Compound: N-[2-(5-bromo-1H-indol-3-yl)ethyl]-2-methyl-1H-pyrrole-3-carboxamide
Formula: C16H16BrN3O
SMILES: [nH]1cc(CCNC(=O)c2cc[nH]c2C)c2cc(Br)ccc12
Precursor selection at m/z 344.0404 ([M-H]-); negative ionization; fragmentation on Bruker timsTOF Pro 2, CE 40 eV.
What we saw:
78.919 25 Br-
80.051 24 C5H6N-
123.056 7 C6H7N2O-
206.969 3 C9H6BrN-
237.004 100 C10H10BrN2-
Collision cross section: 172.4
